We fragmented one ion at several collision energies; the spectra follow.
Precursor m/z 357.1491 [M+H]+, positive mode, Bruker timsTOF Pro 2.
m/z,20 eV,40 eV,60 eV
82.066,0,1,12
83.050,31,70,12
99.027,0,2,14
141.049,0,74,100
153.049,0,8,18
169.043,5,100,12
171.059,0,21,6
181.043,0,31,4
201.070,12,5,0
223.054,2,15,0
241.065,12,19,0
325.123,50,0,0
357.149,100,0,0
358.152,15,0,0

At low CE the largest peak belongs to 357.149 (C16H25N2O5S+); by high CE, 141.049 (C6H9N2S+) is largest.
Fragments	325.123 C15H21N2O4S+, 241.065 C10H13N2O3S+, 223.054 C10H11N2O2S+, 181.043 C8H9N2OS+, 171.059 C7H11N2OS+, 169.043 C7H9N2OS+, 153.049 C7H9N2S+, 141.049 C6H9N2S+
Formula	C16H24N2O5S
Smiles	COC(=O)c1nc(NC(=O)CCOC2CCOCC2)sc1C(C)C
